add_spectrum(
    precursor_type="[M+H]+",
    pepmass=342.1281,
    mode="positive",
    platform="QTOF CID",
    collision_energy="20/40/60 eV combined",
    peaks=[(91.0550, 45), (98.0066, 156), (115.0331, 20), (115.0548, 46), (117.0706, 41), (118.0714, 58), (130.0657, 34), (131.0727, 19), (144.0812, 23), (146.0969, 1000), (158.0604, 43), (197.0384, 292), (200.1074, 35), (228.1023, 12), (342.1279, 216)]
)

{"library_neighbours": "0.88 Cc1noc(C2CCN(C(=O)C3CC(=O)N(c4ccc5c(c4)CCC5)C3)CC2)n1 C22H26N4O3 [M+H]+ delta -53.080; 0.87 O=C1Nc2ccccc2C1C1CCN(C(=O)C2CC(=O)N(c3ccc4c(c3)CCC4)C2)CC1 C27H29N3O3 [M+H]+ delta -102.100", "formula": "C18H19N3O2S", "diagnostic_ions": "91.0550 = benzyl/tropylium", "smiles": "O=C(NCc1nccs1)C1CC(=O)N(c2ccc3c(c2)CCC3)C1"}
